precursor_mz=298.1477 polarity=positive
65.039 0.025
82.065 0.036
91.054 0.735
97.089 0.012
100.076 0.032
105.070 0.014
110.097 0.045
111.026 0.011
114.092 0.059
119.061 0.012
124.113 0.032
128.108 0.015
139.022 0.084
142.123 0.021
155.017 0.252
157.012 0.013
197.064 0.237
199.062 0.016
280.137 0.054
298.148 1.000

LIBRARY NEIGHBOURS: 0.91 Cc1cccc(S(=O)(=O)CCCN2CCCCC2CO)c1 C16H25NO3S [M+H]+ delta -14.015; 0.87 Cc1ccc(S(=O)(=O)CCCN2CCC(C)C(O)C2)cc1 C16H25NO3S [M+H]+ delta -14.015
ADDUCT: [M+H]+
FORMULA: C15H23NO3S
PRECURSOR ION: C15H24NO3S+
SMILES: Cc1ccc(S(=O)(=O)CCCN2CC(O)CC2C)cc1
INSTRUMENT: Bruker timsTOF Pro 2
COLLISION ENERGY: 20/40/60 eV combined
CCS: 167.2
